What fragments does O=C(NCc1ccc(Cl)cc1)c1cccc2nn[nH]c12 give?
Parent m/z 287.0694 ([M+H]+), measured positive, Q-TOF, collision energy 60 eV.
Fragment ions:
strong (>30%): 125.0157 [C7H6Cl+] 89.0393 [C7H5+]
medium (5-30%): 99.0002
weak (<5%): 90.0345 72.9847
Ion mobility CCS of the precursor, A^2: 170.5
